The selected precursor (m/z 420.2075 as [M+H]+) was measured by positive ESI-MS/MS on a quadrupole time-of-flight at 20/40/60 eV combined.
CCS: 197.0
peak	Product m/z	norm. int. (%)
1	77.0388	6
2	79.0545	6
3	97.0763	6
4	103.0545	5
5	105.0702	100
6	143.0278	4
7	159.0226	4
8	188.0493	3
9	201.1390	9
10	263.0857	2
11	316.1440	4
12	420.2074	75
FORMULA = C20H29N5O3S
NAME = 1,2-dimethyl-N-(2-{4-[(4-methylphenyl)methyl]-1,4-diazepan-1-yl}-2-oxoethyl)-1H-imidazole-4-sulfonamide
SMILES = Cc1ccc(CN2CCCN(C(=O)CNS(=O)(=O)c3cn(C)c(C)n3)CC2)cc1
